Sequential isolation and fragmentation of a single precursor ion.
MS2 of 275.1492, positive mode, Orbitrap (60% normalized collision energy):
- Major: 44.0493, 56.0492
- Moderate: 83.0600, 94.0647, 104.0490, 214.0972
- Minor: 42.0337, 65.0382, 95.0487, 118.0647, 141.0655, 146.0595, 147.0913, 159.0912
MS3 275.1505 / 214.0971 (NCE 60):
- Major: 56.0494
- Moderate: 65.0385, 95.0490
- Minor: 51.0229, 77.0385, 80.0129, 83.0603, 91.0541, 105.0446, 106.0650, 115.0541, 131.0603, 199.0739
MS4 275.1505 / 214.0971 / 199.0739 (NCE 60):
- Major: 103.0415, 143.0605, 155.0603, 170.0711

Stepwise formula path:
C14H19N4O2+, minus C2H7NO gives C12H12N3O+, minus CH3 gives C11H9N3O+
Q: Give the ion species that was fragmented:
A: [M+H]+
Q: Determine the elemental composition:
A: C14H18N4O2
Q: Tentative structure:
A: CNCC(=O)Nc1c(C)n(C)n(-c2ccccc2)c1=O
